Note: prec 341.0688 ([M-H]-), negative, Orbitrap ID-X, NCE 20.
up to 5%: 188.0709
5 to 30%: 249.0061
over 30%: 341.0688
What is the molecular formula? C18H15ClN2O3
Fragment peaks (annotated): 249.0061 C11H6ClN2O3-
Q: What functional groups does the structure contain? amide; imide; benzene ring; aryl chloride
Canonical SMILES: O=C(NN1C(=O)C2C3C=CC(C4CC34)C2C1=O)c1ccc(Cl)cc1
